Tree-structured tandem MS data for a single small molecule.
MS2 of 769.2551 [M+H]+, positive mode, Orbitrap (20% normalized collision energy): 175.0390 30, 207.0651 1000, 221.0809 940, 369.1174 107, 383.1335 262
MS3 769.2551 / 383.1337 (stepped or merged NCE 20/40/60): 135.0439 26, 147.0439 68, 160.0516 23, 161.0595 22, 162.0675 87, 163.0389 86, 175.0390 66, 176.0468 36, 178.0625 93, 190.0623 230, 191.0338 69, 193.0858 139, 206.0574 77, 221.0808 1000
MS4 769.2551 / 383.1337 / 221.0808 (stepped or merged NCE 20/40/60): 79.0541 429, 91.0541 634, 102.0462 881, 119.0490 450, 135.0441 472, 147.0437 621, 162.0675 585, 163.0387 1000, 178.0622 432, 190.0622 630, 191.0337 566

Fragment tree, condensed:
C35H45O19+, minus C17H22O10 gives C18H23O9+, minus C6H10O5 gives C12H13O4+
{"formula": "C35H44O19", "class": "Phenylpropanoids and polyketides / Cinnamic acids and derivatives", "np_class": "Shikimates and Phenylpropanoids > Lignans", "smiles": "COc1cc(C=CC(=O)OCC2OC(OC3(CO)OC(CO)C(O)C3OC(=O)C=Cc3cc(OC)c(OC)c(OC)c3)C(O)C(O)C2O)cc(OC)c1O", "name": "Tenuifoliside C", "main_family": "Polygalaceae"}
